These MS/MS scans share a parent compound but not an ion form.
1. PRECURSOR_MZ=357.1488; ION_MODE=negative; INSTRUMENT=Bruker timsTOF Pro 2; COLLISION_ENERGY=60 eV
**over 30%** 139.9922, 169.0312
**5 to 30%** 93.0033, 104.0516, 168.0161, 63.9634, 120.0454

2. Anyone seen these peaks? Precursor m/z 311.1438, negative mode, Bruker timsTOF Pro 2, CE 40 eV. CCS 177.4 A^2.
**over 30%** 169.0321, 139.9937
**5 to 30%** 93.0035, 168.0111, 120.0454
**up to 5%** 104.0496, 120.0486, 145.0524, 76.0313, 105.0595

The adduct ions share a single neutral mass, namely 312.1506 from 357.1488 as [M+HCOO]-; 312.1511 from 311.1438 as [M-H]-.
Question: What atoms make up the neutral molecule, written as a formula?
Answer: C15H24N2O3S
Question: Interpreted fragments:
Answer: from the [M+HCOO]- precursor, 139.9922 C6H4O2S-, 104.0516 C7H6N-, 93.0033 C2H5O2S-, 63.9634 O2S-
Question: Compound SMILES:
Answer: CCS(=O)(=O)c1ccc(N(C)CC(=O)NC(C)(C)C)cc1
Question: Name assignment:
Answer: N-tert-butyl-2-{[4-(ethanesulfonyl)phenyl](methyl)amino}acetamide
